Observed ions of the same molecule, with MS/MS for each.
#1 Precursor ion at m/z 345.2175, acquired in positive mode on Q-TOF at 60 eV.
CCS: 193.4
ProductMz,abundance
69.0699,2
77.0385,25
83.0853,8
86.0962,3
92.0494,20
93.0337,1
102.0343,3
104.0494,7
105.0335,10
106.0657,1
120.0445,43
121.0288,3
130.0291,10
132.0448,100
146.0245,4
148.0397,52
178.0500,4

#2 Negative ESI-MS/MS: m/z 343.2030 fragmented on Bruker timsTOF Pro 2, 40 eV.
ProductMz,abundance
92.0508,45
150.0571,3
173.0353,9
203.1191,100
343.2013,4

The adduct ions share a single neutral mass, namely 344.2102 from 345.2175 as [M+H]+, 344.2103 from 343.2030 as [M-H]-.
{"formula": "C20H28N2O3", "fragments": "from the [M-H]- precursor, 203.1191 C12H15N2O-, 173.0353 C9H5N2O2-, 92.0508 C6H6N-", "smiles": "O=C(COC1CCCCC1)Nc1ccccc1C(=O)NC1CCCC1", "name": "2-[2-(cyclohexyloxy)acetamido]-N-cyclopentylbenzamide"}
